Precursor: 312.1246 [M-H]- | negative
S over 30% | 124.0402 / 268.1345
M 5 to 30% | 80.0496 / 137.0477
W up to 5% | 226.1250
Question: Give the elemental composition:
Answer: C18H19NO4
Question: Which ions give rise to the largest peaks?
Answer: 268.1345 C17H18NO2-, 137.0477 C7H7NO2-, 124.0402 C6H6NO2-, 80.0496 C5H6N-
Question: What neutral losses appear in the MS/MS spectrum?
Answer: CO2 (carbon dioxide) to 268.1345
Question: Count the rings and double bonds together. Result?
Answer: 10
Question: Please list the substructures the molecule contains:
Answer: carboxylic acid, amide, benzene ring, furan
Question: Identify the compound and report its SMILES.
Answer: Cc1cc(C(=O)O)oc1C(=O)NCC(c1ccccc1)C1CC1
Question: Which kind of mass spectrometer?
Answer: Bruker timsTOF Pro 2
Question: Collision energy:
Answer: stepped 20/40/60 eV
Question: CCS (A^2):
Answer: 184.9
